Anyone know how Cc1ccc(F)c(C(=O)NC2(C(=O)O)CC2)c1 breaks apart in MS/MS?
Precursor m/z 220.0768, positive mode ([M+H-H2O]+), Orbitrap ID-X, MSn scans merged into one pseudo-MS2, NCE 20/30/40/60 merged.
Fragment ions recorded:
strong (>30%): 83.0291 109.0447 137.0396 149.0760 192.0817
medium (5-30%): 57.0135 59.0291 220.0765
